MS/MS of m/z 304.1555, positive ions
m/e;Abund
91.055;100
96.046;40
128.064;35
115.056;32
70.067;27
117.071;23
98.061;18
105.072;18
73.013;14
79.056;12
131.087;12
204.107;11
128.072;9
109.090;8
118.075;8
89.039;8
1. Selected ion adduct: [M+H]+
2. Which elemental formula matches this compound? C17H21NO4
3. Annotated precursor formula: C17H22NO4+
4. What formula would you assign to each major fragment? 128.064 C10H8+, 117.071 C9H9+, 115.056 C9H7+, 105.072 C8H9+, 98.061 C5H8NO+, 96.046 C5H6NO+, 91.055 C7H7+, 70.067 C4H8N+
5. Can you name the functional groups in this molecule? carboxylic acid; amide; benzene ring; pyrrolidine
6. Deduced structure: O=C(O)C1CCN(C(=O)C2CCCOC2c2ccccc2)C1
7. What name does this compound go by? 1-(2-phenyloxane-3-carbonyl)pyrrolidine-3-carboxylic acid
8. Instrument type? Bruker timsTOF Pro 2
9. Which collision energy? 60 eV
